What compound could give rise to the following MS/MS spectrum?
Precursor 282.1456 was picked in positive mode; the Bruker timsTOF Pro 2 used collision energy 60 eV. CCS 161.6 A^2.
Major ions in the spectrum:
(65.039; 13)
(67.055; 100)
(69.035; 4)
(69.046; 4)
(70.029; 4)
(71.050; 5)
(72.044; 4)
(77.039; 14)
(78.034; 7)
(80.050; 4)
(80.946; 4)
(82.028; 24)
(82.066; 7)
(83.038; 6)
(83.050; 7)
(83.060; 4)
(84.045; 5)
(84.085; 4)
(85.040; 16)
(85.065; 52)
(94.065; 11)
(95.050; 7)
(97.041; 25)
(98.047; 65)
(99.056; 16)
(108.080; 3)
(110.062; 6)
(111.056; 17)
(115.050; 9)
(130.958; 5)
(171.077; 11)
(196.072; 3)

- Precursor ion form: [M+H]+
- Annotated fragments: 98.047 C4H6N2O+; 85.065 C5H9O+; 67.055 C5H7+
- Going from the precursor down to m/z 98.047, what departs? C9H14NO3
- Formula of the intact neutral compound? C13H19N3O4
- Unsaturation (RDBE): 6
- Structure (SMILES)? C1(C(=O)N2CC(OCc3nnc(C)o3)C2)CCCOC1
